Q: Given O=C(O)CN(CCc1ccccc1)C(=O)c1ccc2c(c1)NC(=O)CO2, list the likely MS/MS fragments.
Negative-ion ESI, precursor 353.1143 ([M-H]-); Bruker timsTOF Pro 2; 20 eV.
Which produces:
         m/z    INTENSITY
=========================
    148.0406           97
    205.0614          999
    217.0598           68
    249.0504          134
    307.1085          110
    309.1247           25
    353.1136          690
